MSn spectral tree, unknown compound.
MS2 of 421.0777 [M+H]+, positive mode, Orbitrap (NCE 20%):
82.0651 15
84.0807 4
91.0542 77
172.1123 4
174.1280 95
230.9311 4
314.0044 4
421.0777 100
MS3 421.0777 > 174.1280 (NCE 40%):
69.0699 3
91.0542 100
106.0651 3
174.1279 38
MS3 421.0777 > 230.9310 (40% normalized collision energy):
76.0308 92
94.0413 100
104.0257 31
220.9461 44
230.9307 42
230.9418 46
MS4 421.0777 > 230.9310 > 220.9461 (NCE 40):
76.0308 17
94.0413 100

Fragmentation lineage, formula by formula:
C19H22IN2O+ -(C7H6INO)-> C12H16N+
C19H22IN2O+ -(C12H18N2)-> C7H4IO+
formula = C19H21IN2O
name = 4-IBP
smiles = O=C(NC1CCN(Cc2ccccc2)CC1)c1ccc(I)cc1
